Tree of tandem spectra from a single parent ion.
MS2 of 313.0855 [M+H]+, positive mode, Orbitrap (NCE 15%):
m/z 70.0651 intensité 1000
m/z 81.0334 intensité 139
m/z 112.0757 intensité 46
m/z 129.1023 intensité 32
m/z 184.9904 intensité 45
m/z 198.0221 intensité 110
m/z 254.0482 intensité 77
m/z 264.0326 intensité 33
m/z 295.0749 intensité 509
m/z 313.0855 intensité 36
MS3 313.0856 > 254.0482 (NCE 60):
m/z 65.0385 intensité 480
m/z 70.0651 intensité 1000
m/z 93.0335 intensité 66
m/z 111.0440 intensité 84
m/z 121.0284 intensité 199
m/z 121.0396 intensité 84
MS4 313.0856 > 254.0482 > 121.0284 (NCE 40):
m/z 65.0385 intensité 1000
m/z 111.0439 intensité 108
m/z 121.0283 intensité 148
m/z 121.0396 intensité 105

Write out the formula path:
C13H17N2O5S+ -(C2H5NO)-> C11H12NO4S+ -(C4H7NO2S)-> C7H5O2+
Molecular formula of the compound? C13H16N2O5S
Any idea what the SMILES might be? C1CC(C(=O)NC)N(S(=O)(=O)c2ccccc2C(=O)O)C1
